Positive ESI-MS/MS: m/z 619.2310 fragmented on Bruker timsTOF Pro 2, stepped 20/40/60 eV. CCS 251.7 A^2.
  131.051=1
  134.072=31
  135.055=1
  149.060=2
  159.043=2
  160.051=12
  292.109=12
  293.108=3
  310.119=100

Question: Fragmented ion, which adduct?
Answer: [2M+H]+
Question: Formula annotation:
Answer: C17H15N3O3
Question: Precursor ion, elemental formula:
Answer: C34H31N6O6+
Question: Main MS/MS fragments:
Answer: 310.119 C17H16N3O3+, 160.051 C8H6N3O+, 134.072 C7H8N3+
Question: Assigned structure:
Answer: O=C(CCc1ccccc1C(=O)O)Nc1nc2ccccc2[nH]1
